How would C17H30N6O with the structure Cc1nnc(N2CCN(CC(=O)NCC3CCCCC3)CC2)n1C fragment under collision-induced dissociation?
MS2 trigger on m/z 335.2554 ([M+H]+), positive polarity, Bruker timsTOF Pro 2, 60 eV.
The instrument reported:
<masses>80.0502 82.0659 96.0562 113.0830 125.0827 137.0829 139.0985 151.0985</masses>
<heights>11.8 22.8 14.3 77.5 48.8 7.3 100.0 16.0</heights>
CCS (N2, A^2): 189.9
